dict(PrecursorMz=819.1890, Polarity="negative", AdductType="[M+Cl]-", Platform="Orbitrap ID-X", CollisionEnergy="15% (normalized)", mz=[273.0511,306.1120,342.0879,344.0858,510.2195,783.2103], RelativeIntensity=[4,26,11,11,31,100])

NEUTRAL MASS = 784.2194
FORMULA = C38H37ClN8O7S
SMILES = Cc1sc2c(c1C)C(c1ccc(Cl)cc1)=NC(CC(=O)NCCCCNC(=O)COc1cccc3c1C(=O)N(C1CCC(=O)NC1=O)C3=O)c1nnc(C)n1-2
NAME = dBET1
